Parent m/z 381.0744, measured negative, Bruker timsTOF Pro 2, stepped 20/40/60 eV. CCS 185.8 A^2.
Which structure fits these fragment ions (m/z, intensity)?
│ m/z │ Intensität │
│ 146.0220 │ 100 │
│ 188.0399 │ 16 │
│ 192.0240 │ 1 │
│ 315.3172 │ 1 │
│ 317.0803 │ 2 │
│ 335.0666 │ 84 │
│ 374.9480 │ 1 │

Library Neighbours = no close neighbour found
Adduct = [M+HCOO]-
Neutral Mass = 336.0755
Formula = C13H15F3N2O3S
Precursor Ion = C14H16F3N2O5S-
Fragments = 335.0666 C13H14F3N2O3S-, 146.0220 C6H3F3N-
Smiles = CC1CN(C(=O)c2ccncc2C(F)(F)F)CCS(=O)(=O)C1
